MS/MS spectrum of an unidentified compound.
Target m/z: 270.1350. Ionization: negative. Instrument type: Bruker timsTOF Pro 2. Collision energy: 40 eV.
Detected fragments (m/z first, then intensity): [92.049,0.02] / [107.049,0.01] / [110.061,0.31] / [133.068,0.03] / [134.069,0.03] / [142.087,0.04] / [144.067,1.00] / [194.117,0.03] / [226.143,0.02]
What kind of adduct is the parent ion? [M-H]-
So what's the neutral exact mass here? 271.1420
Molecular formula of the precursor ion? C13H20NO5-
Annotate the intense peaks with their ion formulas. 144.067 C6H10NO3-; 142.087 C7H12NO2-; 110.061 C6H8NO-
Composition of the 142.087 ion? C7H12NO2-
Name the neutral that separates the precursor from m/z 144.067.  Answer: C7H10O2
From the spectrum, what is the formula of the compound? C13H21NO5
Degrees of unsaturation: 4
Substructure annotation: carboxylic acid; amide; methoxy; pyrrolidine
Give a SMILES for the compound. COC1(CC(=O)N2CCC(OC)(C(=O)O)C2)CCC1
